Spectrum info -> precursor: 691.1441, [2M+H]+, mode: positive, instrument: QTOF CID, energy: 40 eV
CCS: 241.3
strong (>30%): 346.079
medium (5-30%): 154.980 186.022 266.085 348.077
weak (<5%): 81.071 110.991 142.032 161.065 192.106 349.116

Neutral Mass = 345.0705
Formula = C14H19NO5S2
Precursor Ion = C28H39N2O10S4+
Fragments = 266.085 C13H16NO3S+, 186.022 C7H8NO3S+, 154.980 C6H3O3S+
Groups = carboxylic acid, amide, sulfone, thiophene
Smiles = CN(C(=O)c1ccc(C(=O)O)s1)C1CCCCC1S(C)(=O)=O
Name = 5-[(2-methanesulfonylcyclohexyl)(methyl)carbamoyl]thiophene-2-carboxylic acid
